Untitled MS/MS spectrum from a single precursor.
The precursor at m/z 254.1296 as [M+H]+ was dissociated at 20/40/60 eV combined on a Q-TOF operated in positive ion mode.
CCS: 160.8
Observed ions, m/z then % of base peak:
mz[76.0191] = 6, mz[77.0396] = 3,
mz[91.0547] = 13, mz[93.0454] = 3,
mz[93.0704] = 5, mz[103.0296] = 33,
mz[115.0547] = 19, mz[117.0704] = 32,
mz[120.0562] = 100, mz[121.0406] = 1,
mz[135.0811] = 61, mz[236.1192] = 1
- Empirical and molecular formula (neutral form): C15H15N3O
- Structure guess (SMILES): CC(CO)(Nc1ccc(C#N)cn1)c1ccccc1
